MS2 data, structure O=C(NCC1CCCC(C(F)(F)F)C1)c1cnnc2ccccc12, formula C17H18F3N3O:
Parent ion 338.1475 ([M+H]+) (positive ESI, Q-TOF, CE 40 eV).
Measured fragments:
high, above 30% of base peak at m/z 131.0610 174.0668 338.1476.
mid, 5-30% at m/z 103.0547 130.0529 146.0716 147.0556 159.0559.
low, below 5% at m/z 77.0388 157.0403 158.0482 186.0670 188.0814 310.1517 336.1321.
CCS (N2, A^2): 180.0
